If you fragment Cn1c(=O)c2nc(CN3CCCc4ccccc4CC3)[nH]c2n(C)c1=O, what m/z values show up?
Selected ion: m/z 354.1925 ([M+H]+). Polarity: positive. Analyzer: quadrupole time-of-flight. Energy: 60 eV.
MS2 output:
81.045 ... 183
91.055 ... 673
94.040 ... 36
103.054 ... 36
105.070 ... 108
107.024 ... 67
108.056 ... 247
115.055 ... 105
116.062 ... 195
117.070 ... 197
119.086 ... 173
129.070 ... 179
131.086 ... 999
136.051 ... 391
145.102 ... 96
146.099 ... 62
148.075 ... 102
162.128 ... 105
174.129 ... 197
193.072 ... 235
CCS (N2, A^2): 185.7
